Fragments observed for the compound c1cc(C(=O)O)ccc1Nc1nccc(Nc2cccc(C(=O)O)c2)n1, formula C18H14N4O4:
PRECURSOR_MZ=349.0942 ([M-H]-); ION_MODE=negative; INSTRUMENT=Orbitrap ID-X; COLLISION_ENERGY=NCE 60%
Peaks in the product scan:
0-5%: 67.0299
5-30%: 185.0828 [C10H9N4-] / 161.0353
30-100%: 117.0455
